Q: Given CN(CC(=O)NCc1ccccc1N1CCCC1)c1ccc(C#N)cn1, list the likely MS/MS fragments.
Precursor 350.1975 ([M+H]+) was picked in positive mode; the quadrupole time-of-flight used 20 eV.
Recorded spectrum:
strong (>30%): 160.113 174.067 350.199
medium (5-30%): 146.072 148.113
weak (<5%): 177.139
CCS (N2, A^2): 180.2
